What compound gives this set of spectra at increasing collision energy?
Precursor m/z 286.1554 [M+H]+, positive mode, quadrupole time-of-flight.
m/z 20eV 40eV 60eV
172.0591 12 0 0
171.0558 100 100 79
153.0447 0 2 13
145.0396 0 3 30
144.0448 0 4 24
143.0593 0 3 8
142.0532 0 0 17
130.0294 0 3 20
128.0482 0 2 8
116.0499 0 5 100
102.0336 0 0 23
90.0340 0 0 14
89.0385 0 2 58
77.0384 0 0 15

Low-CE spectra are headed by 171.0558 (C10H7N2O+); high-CE spectra are headed by 116.0499 (C8H6N+).
Write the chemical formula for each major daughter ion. 171.0558 C10H7N2O+; 153.0447 C10H5N2+; 144.0448 C9H6NO+; 142.0532 C9H6N2+; 130.0294 C8H4NO+; 116.0499 C8H6N+; 102.0336 C7H4N+; 90.0340 C6H4N+
Provide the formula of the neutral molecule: C16H19N3O2
Suggested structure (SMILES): O=C(NCCC1CCCO1)c1ccccc1-n1cccn1
